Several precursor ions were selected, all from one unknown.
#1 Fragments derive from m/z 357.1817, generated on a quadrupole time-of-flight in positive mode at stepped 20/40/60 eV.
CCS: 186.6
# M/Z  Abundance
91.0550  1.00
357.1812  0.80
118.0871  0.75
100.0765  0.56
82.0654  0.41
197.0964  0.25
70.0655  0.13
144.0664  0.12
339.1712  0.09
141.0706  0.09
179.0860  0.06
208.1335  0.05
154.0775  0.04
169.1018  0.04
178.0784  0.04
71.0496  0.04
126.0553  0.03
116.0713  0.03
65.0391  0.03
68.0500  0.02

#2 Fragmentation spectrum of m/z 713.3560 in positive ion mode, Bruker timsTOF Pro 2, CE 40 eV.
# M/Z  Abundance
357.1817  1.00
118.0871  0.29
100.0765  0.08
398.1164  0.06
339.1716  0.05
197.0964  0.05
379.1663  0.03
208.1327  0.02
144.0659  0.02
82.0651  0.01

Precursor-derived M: 356.1744 from 357.1817 as [M+H]+; 356.1744 from 713.3560 as [2M+H]+.
Top-ranked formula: C20H24N2O4
Which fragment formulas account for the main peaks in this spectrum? from the [2M+H]+ precursor, 357.1817 C20H25N2O4+, 339.1716 C20H23N2O3+, 197.0964 C14H13O+, 118.0871 C5H12NO2+, 100.0765 C5H10NO+
Tentative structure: O=C(NCc1cccc(OCc2ccccc2)c1)N1CCC(O)(CO)C1
